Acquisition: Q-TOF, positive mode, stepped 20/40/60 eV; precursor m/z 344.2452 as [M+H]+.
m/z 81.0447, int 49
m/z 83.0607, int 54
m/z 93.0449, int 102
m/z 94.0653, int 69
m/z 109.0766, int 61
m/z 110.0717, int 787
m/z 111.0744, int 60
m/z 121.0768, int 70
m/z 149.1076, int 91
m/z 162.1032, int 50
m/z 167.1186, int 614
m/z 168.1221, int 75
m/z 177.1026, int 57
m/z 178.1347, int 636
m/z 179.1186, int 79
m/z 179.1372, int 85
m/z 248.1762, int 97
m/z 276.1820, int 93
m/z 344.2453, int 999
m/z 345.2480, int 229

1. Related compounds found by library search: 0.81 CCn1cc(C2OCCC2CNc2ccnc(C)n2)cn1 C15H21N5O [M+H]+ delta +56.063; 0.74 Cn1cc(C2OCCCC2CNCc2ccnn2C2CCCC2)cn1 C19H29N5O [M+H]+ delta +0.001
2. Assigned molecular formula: C19H29N5O
3. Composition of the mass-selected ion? C19H30N5O+
4. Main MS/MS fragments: 178.1347 C10H16N3+, 167.1186 C9H15N2O+, 110.0717 C5H8N3+
5. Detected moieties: pyrazole
6. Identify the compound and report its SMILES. CCn1cc(C2OCCC2CNc2cnn(C3CCCC3)c2C)cn1
